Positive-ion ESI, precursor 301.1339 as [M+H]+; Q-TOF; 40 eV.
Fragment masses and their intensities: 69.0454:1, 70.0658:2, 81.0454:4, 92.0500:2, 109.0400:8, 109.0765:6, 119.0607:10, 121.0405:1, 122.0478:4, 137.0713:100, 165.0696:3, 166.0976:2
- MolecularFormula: C12H20N4O3S
- Give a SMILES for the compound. n1cc(C(=O)N2CCC(S(=O)(=O)NC)C2)c(C(C)C)[nH]1
